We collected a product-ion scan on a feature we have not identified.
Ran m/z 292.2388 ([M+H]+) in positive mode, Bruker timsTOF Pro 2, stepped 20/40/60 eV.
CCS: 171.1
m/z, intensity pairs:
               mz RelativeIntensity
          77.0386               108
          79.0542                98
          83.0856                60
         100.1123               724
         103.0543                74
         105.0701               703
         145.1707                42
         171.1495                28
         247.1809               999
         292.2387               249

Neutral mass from [M+H]+: 292.2388 - 1.0073 = 291.2315 Da.
10 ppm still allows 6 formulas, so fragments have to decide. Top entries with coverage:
C17H29N3O +1.6 ppm, 99%
C14H30FN3O2 -2.3 ppm, 29%
C14H33N3OS -10.0 ppm, 29%
Most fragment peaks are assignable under C17H29N3O, so it is kept (+1.6 ppm, RDBE 5).
Interpreting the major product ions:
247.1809 C15H23N2O+, loss of dimethylamine or ethylamine (C2H7N)
145.1707 C8H21N2+, loss of C9H9NO
105.0701 C8H9+, loss of C9H21N3O
103.0543 C8H7+, loss of C9H23N3O
100.1123 C6H14N+, loss of C11H16N2O
83.0856 C6H11+, loss of C11H19N3O
79.0542 C6H7+, loss of C11H23N3O
77.0386 C6H5+, loss of C11H25N3O; phenyl
Substructures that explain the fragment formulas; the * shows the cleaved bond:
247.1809 *C(CC)(CC)CNC(=O)NCc1ccc(C)cc1
145.1707 *NCC(CC)(CC)N(C)C
105.0701 *Cc1ccc(C)cc1
103.0543 *Cc1ccc(C)cc1
Conclusion: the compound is CCC(CC)(CNC(=O)NCc1ccc(C)cc1)N(C)C, formula C17H29N3O.
